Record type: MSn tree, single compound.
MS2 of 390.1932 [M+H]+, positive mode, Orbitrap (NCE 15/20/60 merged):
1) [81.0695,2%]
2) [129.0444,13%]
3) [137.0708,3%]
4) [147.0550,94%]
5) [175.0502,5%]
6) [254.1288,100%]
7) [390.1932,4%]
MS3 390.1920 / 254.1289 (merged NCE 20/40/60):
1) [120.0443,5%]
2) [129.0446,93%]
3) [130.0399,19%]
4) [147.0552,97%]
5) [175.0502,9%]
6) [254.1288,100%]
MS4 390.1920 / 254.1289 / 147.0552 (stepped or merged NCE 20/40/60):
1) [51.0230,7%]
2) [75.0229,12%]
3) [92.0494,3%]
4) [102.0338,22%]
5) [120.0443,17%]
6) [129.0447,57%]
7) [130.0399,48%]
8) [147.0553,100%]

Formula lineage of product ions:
C22H24N5O2+, minus C7H8N2O gives C15H16N3O+, minus C7H9N gives C8H7N2O+
Which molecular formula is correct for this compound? C22H23N5O2
SMILES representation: O=C(c1cnc2ccccc2n1)N1CCC(COc2ccc(C3CC3)nn2)CC1
